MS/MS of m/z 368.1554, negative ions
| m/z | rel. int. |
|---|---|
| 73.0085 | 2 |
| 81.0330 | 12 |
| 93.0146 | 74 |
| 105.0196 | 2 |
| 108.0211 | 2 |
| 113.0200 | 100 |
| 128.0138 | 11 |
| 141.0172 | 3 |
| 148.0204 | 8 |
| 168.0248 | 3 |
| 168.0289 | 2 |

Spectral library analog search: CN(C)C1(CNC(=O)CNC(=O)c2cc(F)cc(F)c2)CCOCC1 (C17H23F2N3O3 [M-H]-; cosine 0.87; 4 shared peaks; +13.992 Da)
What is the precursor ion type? [M+HCOO]-
What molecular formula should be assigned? C15H19F2N5O
Which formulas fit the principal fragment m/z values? 128.0138 C8H2NO-; 113.0200 C6H3F2-; 93.0146 C6H2F-
Assigned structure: CN(C)CCn1cc(NC(=O)NCc2cc(F)ccc2F)cn1
Which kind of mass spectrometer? Bruker timsTOF Pro 2
CE: 60 eV
Collision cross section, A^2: 195.2
